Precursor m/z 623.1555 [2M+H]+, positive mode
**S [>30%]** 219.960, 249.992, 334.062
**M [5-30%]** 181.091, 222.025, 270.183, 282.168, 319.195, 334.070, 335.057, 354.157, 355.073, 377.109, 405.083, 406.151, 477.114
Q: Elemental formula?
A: C13H14FN3O3S
Q: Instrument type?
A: Bruker timsTOF Pro 2
Q: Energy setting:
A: 40 eV
Q: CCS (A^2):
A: 224.0
